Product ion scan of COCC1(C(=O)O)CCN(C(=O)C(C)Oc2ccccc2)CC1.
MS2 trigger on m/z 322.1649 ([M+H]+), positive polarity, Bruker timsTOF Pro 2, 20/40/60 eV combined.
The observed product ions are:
large (>30%): 77.0387; 96.0812; 121.0651; 140.0710; 174.1130; 200.1288; 322.1659. medium (5-30%): 93.0702; 94.0659; 128.1073; 142.0862; 156.1025; 172.0974; 229.1310; 276.1601.
